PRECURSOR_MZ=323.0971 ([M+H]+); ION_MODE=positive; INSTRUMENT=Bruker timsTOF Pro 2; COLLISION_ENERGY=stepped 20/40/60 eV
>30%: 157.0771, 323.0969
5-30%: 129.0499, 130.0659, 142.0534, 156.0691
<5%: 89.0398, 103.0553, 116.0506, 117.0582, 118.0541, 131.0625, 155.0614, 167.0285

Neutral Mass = 322.0888
Precursor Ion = C17H15N4OS+
Fragments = 157.0771 C10H9N2+, 156.0691 C10H8N2+, 155.0614 C10H7N2+, 142.0534 C9H6N2+
Formula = C17H14N4OS
Rdbe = 13
Groups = benzene ring; thiophene; pyrimidine
Smiles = Cc1nc2ccccc2nc1Cn1cnc2c(C)csc2c1=O
